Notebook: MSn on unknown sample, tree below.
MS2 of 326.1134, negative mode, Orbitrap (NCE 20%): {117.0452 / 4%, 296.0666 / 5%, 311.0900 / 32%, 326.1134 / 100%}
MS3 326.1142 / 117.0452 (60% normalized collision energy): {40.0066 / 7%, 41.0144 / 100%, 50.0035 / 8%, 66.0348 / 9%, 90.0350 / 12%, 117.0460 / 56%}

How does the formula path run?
C17H16N3O4-, minus C10H11NO4 gives C7H5N2-
ADDUCT: [M-H]-
FORMULA: C17H17N3O4
SMILES: COc1cc(NC(=O)c2n[nH]c3ccccc23)cc(OC)c1OC
NAME: N-(3,4,5-trimethoxyphenyl)-1H-indazole-3-carboxamide
